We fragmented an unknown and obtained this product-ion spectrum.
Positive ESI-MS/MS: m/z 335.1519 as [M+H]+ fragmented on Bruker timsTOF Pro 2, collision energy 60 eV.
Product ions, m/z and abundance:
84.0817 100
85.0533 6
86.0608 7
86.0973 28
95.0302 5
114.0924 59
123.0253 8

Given [M+H]+, one obtains M = 335.1519 - 1.0073 = 334.1446 Da.
Candidate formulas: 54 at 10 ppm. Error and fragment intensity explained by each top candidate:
C16H19FN4O3 +1.5 ppm, 100%
C13H20F2N4O4 -1.9 ppm, 100%
C10H21F3N4O5 -5.3 ppm, 100%
C13H20F2N4O4 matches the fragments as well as C16H19FN4O3; still, the formula is C16H19FN4O3 (+1.5 ppm, RDBE 9).
So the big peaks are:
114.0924 C6H12NO+, loss of C10H8FN3O2
95.0302 C6H4F+, loss of C10H16N4O3
86.0973 C5H12N+, loss of C11H8FN3O3
86.0608 C4H8NO+, loss of C12H12FN3O2
84.0817 C5H10N+, loss of C11H10FN3O3
Answer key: 4-ethyl-N-{[5-(2-fluorophenyl)-1,2,4-oxadiazol-3-yl]methyl}morpholine-2-carboxamide (C16H19FN4O3); SMILES CCN1CCOC(C(=O)NCc2noc(-c3ccccc3F)n2)C1
